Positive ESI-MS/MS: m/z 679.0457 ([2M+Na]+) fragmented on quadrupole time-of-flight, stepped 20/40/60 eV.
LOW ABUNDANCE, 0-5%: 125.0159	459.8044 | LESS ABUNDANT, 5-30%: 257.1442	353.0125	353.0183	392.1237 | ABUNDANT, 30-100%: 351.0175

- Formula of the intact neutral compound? C13H13ClN2O4S
- From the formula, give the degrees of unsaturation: 8
- Identify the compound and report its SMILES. CC1(C)CN(S(=O)(=O)c2ccc(Cl)cc2C#N)C1C(=O)O
